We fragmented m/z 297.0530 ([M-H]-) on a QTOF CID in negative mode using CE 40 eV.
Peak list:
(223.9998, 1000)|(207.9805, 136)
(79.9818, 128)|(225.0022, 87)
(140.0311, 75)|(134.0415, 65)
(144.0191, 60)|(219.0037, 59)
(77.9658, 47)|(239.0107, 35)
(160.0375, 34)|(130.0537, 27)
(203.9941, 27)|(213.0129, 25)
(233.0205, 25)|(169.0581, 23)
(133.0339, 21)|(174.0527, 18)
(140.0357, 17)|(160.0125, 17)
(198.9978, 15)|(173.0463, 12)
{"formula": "C10H13F3N2O3S", "smiles": "CC(O)CNc1ccc(S(N)(=O)=O)cc1C(F)(F)F"}
